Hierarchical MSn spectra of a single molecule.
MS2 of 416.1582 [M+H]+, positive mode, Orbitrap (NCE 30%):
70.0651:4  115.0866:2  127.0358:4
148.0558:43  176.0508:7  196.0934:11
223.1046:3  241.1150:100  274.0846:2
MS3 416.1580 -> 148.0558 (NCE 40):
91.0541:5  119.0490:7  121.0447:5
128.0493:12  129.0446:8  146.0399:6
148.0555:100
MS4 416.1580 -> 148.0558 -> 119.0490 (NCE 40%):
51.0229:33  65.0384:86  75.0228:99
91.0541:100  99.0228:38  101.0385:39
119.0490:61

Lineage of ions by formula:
C22H21F3N3O2+ -(C13H14F2N2O2)-> C9H7FN+
- What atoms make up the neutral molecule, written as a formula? C22H20F3N3O2
- SMILES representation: O=C(Cc1c[nH]c2ccc(F)cc12)NC1CCCN(Cc2ccc(F)cc2F)C1=O
